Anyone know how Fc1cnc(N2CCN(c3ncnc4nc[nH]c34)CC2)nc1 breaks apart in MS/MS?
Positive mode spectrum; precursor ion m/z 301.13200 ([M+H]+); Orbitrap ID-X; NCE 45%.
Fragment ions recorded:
|| m/z || relative abundance ||
|| 135.06635 || 8 ||
|| 140.06171 || 48 ||
|| 162.07722 || 100 ||
|| 166.07736 || 47 ||
|| 167.07268 || 5 ||
|| 188.09296 || 4 ||
|| 301.13184 || 11 ||
